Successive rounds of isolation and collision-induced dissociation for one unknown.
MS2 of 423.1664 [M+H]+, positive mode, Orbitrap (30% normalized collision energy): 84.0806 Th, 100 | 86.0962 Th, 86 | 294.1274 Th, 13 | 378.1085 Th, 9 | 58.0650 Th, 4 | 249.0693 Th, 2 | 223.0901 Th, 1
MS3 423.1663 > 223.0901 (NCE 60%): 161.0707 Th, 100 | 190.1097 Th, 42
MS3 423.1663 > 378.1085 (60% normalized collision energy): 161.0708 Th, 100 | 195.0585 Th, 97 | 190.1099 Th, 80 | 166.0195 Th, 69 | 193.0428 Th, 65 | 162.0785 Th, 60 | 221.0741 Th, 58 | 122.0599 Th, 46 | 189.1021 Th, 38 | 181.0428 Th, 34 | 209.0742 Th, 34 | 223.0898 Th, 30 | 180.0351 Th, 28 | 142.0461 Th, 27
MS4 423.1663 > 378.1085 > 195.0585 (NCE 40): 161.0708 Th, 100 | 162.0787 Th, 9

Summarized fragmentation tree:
C20H25F2N4O2S+ -(C9H10F2N2O)-> C11H15N2OS+
C20H25F2N4O2S+ -(C2H7N)-> C18H18F2N3O2S+ -(C9H7F2NO)-> C9H11N2OS+
{"formula": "C20H24F2N4O2S", "smiles": "CN(C)CCCn1c2c(c(SCC(=O)Nc3ccc(F)cc3F)nc1=O)CCC2"}
